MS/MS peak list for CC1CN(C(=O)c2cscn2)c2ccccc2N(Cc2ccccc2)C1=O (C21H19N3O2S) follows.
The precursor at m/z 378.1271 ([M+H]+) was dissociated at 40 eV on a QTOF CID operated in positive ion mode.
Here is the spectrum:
378.126 = 30 [C21H20N3O2S+]
304.090 = 45 [C18H14N3S+]
292.090 = 80 [C17H14N3S+]
214.044 = 54 [C11H8N3S+]
111.985 = 40 [C4H2NOS+]
91.054 = 1000 [C7H7+]
